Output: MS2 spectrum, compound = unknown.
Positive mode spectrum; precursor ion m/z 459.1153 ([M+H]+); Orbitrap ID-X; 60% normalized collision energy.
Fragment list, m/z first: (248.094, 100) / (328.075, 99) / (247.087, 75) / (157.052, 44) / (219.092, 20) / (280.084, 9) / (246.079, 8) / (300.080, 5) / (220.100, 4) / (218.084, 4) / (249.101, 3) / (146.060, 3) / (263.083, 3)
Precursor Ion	C21H23N4O4S2+
Formula	C21H22N4O4S2
Rdbe	13
Class	Quinoline carboxamides
Groups	amide, methoxy, aniline nitrogen, sulfonamide, thioether, benzene ring, pyridine
Smiles	COc1cccc2c(Nc3ccc(S(N)(=O)=O)cc3)cc(C(=O)N3CCSCC3)nc12
Name	4-{[8-METHOXY-2-(THIOMORPHOLINE-4-CARBONYL)QUINOLIN-4-YL]AMINO}BENZENE-1-SULFONAMIDE
